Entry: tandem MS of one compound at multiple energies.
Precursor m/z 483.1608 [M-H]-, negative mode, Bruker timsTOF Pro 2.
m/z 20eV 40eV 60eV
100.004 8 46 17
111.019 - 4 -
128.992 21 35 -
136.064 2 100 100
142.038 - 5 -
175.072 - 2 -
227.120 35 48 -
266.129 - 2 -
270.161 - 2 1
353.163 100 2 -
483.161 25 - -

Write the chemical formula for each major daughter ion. 353.163 C19H21N4O3-, 128.992 C6H3ClF-
From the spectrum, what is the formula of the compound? C25H26ClFN4O3
In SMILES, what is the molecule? Cc1nn(Cc2ccccc2)c(C)c1C1COCCN1C(=O)CNC(=O)c1c(F)cccc1Cl
